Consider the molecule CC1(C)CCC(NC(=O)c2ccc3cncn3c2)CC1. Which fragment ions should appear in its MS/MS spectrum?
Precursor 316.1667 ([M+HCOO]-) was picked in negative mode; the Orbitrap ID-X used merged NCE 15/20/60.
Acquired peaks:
strong (>30%): 44.9977 117.0455 [C7H5N2-] 270.1611 [C16H20N3O-]
weak (<5%): 316.1667
